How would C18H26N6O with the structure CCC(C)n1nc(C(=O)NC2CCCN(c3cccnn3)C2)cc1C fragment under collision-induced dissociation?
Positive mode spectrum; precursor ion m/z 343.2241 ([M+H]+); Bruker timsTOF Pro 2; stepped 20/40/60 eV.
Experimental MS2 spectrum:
> 81.0450;0.03
> 96.0560;0.03
> 108.0564;0.21
> 109.0405;0.54
> 120.0565;0.07
> 134.0722;0.16
> 162.1034;0.59
> 165.1031;0.19
> 343.2245;1.00
